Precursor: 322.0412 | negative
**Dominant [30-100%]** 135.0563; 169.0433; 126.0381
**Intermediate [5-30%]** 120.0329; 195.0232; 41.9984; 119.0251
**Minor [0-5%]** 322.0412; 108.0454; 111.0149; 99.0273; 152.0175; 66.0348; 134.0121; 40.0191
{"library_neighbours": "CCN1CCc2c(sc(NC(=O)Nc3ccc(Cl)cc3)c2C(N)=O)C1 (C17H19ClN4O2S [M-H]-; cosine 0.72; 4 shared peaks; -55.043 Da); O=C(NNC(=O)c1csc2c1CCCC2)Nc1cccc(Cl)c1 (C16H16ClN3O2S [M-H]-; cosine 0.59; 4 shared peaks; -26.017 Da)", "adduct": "[M-H]-", "neutral_mass": "323.0495", "formula": "C14H14ClN3O2S", "groups": "amide; urea; benzene ring; thiophene; aryl chloride", "smiles": "Cc1sc(NC(=O)Nc2ccc(Cl)cc2)c(C(N)=O)c1C", "instrument": "Orbitrap ID-X, MSn scans merged into one pseudo-MS2", "collision_energy": "NCE 15/20/40/60 merged"}
